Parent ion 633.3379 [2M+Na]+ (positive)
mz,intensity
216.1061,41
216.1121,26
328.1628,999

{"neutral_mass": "305.1739", "formula": "C16H23N3O3", "fragments": "328.1628 C16H23N3NaO3+", "smiles": "C1CCC(O)(C(=O)N2CCCC(c3noc(C4CC4)n3)C2)C1", "instrument": "Bruker timsTOF Pro 2", "collision_energy": "40 eV", "ccs": "247.7"}
